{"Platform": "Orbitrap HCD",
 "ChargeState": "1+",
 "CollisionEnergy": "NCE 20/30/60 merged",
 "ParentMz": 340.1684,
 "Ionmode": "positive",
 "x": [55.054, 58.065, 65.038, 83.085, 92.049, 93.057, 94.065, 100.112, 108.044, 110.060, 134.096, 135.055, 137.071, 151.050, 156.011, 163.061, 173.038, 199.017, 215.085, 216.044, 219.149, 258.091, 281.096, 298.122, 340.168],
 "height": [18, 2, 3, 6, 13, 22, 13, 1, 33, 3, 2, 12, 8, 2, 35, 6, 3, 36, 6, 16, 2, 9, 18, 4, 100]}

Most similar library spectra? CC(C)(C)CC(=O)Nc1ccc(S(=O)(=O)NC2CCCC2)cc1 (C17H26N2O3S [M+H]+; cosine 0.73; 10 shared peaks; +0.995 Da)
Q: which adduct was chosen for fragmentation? [M+H]+
Formulas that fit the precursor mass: C9H19F6N7 (+1.5 ppm), C16H25N3O3S (-1.6 ppm), C9H25N9OS2 (-3.6 ppm); 21 CHNOPSFCl formulas within 5 ppm
Elemental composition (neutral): C16H25N3O3S
Determine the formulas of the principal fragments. 281.096 C13H17N2O3S+, 216.044 C7H10N3O3S+, 199.017 C7H7N2O3S+, 156.011 C6H6NO2S+, 108.044 C6H6NO+, 94.065 C6H8N+, 93.057 C6H7N+, 55.054 C4H7+
Structure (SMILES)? CC(C)NS(=O)(=O)c1ccc(NC(=O)NC2CCCCC2)cc1
